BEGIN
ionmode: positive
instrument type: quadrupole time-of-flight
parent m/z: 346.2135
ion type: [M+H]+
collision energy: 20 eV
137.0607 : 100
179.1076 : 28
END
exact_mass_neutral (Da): 345.2052
Chemical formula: C19H27N3O3
Any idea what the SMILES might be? c1cc(OC(C)C)c(OC)cc1CNc1nnc(CC2CCCC2)o1
